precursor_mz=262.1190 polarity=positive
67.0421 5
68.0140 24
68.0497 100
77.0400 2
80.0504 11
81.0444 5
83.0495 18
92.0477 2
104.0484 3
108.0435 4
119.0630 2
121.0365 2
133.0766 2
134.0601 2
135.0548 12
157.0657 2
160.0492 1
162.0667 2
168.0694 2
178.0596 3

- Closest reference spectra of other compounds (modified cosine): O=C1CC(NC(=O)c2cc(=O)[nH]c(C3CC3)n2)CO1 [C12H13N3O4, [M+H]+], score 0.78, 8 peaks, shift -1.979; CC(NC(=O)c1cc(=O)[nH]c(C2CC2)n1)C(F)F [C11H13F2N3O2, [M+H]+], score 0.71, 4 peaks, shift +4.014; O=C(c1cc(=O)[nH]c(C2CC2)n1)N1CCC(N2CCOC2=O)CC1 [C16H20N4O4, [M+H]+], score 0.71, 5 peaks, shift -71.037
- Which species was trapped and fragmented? [M+H]+
- Formulas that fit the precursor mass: C13H15N3O3 (+1.5 ppm), C10H16FN3O4 (-2.9 ppm), C10H19ClF3NO (+3.8 ppm), C9H19F3NO2P (+4.5 ppm), C8H16ClN7O (+4.7 ppm); 15 CHNOPSFCl formulas within 10 ppm
- Composition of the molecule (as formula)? C13H15N3O3
- Any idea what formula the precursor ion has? C13H16N3O3+
- Fragment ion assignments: 83.0495 C5H7O+, 68.0497 C4H6N+, 68.0140 C3H2NO+
- Output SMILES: C=C1COCC1NC(=O)c1cc(=O)[nH]c(C2CC2)n1
- Instrument: Bruker timsTOF Pro 2
- CE: 60 eV
- Collision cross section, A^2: 164.9
